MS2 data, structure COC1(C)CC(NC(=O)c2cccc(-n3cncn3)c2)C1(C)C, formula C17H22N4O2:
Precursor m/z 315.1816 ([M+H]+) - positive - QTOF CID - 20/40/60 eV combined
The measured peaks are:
[90.035,0.03];[117.047,0.06];[144.056,0.07];[172.052,0.19];[189.079,0.04];[213.078,0.03];[215.094,0.16];[243.125,0.50];[283.156,0.04];[315.183,1.00]
Ion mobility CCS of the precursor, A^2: 192.9
